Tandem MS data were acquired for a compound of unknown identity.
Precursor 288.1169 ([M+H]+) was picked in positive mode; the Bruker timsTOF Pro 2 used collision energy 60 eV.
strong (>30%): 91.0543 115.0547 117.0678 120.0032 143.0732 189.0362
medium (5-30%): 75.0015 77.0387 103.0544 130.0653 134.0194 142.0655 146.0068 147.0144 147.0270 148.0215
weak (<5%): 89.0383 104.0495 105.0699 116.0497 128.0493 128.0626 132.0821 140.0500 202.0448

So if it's [M+H]+, the molecule itself is 288.1169 - 1.0073 = 287.1096 Da.
Candidates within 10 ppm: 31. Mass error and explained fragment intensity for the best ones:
C15H17N3OS +1.4 ppm, 90%
C12H18FN3O2S -2.6 ppm, 77%
C13H22NO2PS -4.4 ppm, 70%
C8H14FN9S +6.7 ppm, 89%
C8H22N3O4PS +9.6 ppm, 64%
The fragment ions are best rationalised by C15H17N3OS (delta +1.4 ppm, RDBE 9).
Working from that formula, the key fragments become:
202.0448 C10H8N3S+, loss of C5H10O
115.0547 C9H7+, loss of C6H11N3OS
105.0699 C8H9+, loss of C7H9N3OS
103.0544 C8H7+, loss of C7H11N3OS
91.0543 C7H7+, loss of C8H11N3OS
89.0383 C7H5+, loss of C8H13N3OS
77.0387 C6H5+, loss of C9H13N3OS; phenyl
Assign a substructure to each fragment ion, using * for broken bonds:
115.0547 *C1(c2ccccc2)CC1
77.0387 *c1ccccc1
Thus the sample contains 2-methyl-N-[5-(1-phenylcyclopropyl)-1,3,4-thiadiazol-2-yl]propanamide (C15H17N3OS), drawn as CC(C)C(=O)Nc1nnc(C2(c3ccccc3)CC2)s1.
